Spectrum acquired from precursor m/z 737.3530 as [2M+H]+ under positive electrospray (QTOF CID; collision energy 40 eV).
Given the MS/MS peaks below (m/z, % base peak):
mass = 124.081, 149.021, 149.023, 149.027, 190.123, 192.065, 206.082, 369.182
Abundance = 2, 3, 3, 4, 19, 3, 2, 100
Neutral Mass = 368.1736
Formula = C21H24N2O4
Smiles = CN(CC1OCCN(C)C1c1ccccc1)C(=O)c1cccc(C(=O)O)c1
